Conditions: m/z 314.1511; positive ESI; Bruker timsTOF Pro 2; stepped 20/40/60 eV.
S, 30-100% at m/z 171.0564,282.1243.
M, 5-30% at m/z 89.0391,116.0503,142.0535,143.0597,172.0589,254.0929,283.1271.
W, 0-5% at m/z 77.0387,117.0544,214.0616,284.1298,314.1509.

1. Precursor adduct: [M+H]+
2. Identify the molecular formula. C17H19N3O3
3. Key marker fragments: 77.0387 = phenyl
4. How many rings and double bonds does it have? 10
5. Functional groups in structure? ester; amide; methoxy; benzene ring; pyrazole
6. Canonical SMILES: COC(=O)c1cc(C(=O)NCC2CCC2)n(-c2ccccc2)n1
